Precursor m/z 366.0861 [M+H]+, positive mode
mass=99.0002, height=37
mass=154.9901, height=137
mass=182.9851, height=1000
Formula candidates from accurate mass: C16H16ClN3O5 (+2.7 ppm), C15H11N9OS (-5.2 ppm), C9H21FN3O7PS (-9.2 ppm), C12H9F6N7 (-9.7 ppm), C12H17ClF5N3S (+10.0 ppm); 123 CHNOPSFCl formulas within 10 ppm. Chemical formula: C16H16ClN3O5. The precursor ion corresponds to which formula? C16H17ClN3O5+. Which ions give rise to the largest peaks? 182.9851 C8H4ClO3+; 154.9901 C7H4ClO2+; 99.0002 C5H4Cl+. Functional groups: amide, methoxy, benzene ring, pyrrolidine, aryl chloride. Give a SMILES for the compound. COC1CC(c2nnc(C)o2)N(C(=O)c2cc(Cl)c3c(c2)OCO3)C1. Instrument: Bruker timsTOF Pro 2. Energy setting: 40 eV. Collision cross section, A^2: 184.8.
